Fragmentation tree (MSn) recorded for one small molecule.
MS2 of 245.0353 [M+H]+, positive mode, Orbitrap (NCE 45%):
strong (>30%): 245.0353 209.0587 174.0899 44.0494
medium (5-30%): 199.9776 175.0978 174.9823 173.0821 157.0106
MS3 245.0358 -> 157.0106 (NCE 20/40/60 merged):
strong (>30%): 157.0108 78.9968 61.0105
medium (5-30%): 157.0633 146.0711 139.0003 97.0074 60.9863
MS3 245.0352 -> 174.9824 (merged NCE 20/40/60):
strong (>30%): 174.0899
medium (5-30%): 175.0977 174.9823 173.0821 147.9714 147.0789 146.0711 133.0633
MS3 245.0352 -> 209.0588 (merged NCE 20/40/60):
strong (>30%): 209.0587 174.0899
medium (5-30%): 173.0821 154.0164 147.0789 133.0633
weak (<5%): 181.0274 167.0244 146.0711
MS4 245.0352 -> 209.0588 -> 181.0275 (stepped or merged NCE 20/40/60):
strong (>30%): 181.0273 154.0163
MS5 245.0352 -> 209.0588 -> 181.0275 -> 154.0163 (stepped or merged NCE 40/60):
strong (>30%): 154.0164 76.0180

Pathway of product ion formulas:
C9H11Cl2N4+ -(C3H6N2)-> C6H5Cl2N2+
C9H11Cl2N4+ -(ClH)-> C9H10ClN4+ -(C2H4)-> C7H6ClN4+ -(CHN)-> C6H5ClN3+
1. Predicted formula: C9H10Cl2N4
2. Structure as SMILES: Nc1cc(Cl)c(NC2=NCCN2)c(Cl)c1
3. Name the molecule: apraclonidine
